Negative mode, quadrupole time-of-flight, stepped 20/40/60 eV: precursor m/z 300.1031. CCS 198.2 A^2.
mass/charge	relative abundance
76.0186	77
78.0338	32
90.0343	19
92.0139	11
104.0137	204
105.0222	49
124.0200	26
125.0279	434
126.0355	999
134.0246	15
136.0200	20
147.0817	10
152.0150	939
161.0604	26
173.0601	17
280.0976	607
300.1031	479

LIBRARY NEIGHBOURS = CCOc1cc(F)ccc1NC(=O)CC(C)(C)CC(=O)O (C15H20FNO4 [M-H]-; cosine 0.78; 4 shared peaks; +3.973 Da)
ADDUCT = [M-H]-
FORMULA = C17H16FNO3
FRAGMENTS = 280.0976 C17H14NO3-; 152.0150 C7H3FNO2-; 126.0355 C6H5FNO-
NEUTRAL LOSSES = FH (hydrogen fluoride) to 280.0976
SMILES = Cc1cc2c(cc1C)C(C(=O)Nc1ccc(O)cc1F)CO2
